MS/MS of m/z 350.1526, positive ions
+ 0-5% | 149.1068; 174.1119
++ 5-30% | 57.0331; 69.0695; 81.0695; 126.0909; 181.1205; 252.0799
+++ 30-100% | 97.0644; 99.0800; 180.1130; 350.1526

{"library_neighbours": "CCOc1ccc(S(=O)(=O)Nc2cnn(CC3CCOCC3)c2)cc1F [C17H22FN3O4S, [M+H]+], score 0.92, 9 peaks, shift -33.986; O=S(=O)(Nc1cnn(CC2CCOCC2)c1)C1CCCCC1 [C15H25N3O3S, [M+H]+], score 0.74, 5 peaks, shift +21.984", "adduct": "[M+H]+", "neutral_mass": "349.1460", "formula": "C17H23N3O3S", "fragments": "252.0799 C11H14N3O2S+, 181.1205 C9H15N3O+, 180.1130 C9H14N3O+, 99.0800 C6H11O+, 97.0644 C6H9O+, 81.0695 C6H9+, 69.0695 C5H9+, 57.0331 C3H5O+", "smiles": "Cc1ccc(C)c(S(=O)(=O)Nc2cnn(CC3CCOCC3)c2)c1", "instrument": "Orbitrap ID-X", "collision_energy": "NCE 30%"}
